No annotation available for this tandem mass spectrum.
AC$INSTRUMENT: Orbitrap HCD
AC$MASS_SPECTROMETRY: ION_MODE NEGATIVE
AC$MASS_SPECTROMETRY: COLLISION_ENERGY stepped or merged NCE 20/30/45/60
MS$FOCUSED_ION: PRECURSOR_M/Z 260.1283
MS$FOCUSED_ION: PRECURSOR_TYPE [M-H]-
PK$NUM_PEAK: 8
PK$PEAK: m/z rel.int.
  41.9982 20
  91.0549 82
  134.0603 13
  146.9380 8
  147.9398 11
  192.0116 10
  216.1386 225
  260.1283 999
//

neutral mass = 261.1365
precursor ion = C15H18NO3-
fragments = 216.1386 C14H18NO-; 91.0549 C7H7-
neutral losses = CO2 (carbon dioxide) to 216.1386
formula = C15H19NO3
smiles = Cc1ccccc1C(=O)NC1(C(=O)O)CCCCC1
